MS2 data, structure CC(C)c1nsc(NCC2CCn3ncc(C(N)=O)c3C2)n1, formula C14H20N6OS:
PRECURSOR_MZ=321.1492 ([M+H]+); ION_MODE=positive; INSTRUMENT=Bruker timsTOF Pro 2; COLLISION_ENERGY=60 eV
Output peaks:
77.039[21%]
79.054[15%]
92.050[14%] (C6H6N+)
106.066[35%] (C7H8N+)
118.053[23%] (C7H6N2+)
119.060[16%] (C7H7N2+)
133.077[29%] (C8H9N2+)
145.040[24%] (C8H5N2O+)
147.056[32%] (C8H7N2O+)
161.072[100%] (C9H9N2O+)
203.093[37%]
CCS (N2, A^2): 172.0
